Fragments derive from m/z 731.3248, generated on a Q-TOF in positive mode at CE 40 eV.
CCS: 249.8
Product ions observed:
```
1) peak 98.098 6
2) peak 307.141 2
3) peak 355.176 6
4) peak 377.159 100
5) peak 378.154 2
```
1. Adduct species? [2M+Na]+
2. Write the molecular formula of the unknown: C19H22N4O3
3. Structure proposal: COc1ccc2[nH]cc(CC(=O)N3CCCCCC3c3ncon3)c2c1
